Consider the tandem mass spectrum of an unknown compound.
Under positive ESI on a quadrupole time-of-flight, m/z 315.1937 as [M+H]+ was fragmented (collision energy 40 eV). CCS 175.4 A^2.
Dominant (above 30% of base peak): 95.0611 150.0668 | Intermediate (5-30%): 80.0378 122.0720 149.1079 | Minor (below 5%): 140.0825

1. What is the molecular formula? C16H22N6O
2. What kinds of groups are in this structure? amide, aniline nitrogen, piperidine, pyrazole
3. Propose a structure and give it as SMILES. CN(C)c1cnc(C(=O)N2CCCCC2c2cnn(C)c2)cn1
